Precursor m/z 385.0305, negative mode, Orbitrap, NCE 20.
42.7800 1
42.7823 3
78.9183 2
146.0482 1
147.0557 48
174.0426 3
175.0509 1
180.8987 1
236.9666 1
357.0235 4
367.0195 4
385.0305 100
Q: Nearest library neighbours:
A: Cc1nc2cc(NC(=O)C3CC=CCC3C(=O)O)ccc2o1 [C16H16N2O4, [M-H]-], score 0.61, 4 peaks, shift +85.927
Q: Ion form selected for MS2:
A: [M-H]-
Q: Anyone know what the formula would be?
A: C17H15BrN4O2
Q: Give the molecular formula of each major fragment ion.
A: 367.0195 C17H12BrN4O-, 147.0557 C8H7N2O-
Q: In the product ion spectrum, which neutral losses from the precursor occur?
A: H2O (water) to 367.0195
Q: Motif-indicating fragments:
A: 78.9183 = bromide
Q: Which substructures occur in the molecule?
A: amide, benzene ring, furan, pyrazole, aryl bromide
Q: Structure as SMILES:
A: CC(=NNC(=O)c1cc(-c2ccc(C)o2)[nH]n1)c1ccc(Br)cc1
